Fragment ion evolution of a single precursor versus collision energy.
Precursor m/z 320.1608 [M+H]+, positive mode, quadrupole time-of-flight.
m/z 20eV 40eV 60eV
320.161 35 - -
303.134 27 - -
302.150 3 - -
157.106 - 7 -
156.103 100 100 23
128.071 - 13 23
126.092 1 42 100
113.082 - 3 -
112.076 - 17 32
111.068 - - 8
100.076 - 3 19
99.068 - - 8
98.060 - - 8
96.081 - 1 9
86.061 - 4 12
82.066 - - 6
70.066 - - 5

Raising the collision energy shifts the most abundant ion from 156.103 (C8H14NO2+) to 126.092 (C7H12NO+).
fragments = 303.134 C16H19N2O4+, 156.103 C8H14NO2+, 128.071 C6H10NO2+, 126.092 C7H12NO+, 112.076 C6H10NO+, 100.076 C5H10NO+, 86.061 C4H8NO+
formula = C16H21N3O4
name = rac-2-{2-[(4aR,8aR)-octahydropyrano[3,4-b][1,4]oxazin-1-yl]acetamido}benzamide
smiles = NC(=O)c1ccccc1NC(=O)CN1CCOC2COCCC21
